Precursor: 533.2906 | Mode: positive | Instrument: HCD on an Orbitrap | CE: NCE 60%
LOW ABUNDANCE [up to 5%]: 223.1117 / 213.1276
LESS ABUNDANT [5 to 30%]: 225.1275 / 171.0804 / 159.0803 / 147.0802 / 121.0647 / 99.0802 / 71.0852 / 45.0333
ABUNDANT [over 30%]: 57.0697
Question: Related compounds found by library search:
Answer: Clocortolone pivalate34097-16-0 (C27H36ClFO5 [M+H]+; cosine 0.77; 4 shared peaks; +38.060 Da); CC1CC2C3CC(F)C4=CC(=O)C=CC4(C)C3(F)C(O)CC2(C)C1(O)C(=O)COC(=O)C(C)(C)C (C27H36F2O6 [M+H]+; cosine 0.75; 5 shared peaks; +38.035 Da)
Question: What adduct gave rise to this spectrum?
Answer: [M+H]+
Question: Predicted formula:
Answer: C30H41FO7
Question: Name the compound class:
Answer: Steroids and steroid derivatives / Pregnane steroids
Question: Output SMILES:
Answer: CC(C)(C)CC(=O)OCC(=O)C12OC(C)(C)OC1CC1C3CCC4=CC(=O)C=CC4(C)C3(F)C(O)CC12C
Question: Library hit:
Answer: Triamcinolone hexacetonide
